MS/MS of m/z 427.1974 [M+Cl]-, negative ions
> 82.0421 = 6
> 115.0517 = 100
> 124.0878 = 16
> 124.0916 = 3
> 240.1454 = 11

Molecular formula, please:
C17H28N8O3
For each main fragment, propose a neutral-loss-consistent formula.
240.1454 C10H18N5O2-, 124.0878 C6H10N3-, 115.0517 C4H7N2O2-, 82.0421 C3H4N3-
Propose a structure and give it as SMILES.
CC(C)n1nccc1NC(=O)NCC(O)CNC(=O)Nc1ccnn1C(C)C
Instrument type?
Bruker timsTOF Pro 2
Which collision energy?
40 eV
Collision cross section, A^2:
202.5
